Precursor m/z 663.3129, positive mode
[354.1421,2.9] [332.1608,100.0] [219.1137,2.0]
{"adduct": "[2M+H]+", "formula": "C17H21N3O4", "fragments": "332.1608 C17H22N3O4+", "rdbe": "9", "smiles": "c1cc(OCC(=O)N2CCOCC2c2nnc(C)o2)ccc1CC", "name": "2-(4-ethylphenoxy)-1-[3-(5-methyl-1,3,4-oxadiazol-2-yl)morpholin-4-yl]ethan-1-one", "instrument": "Bruker timsTOF Pro 2", "collision_energy": "20 eV", "ccs": "247.1"}
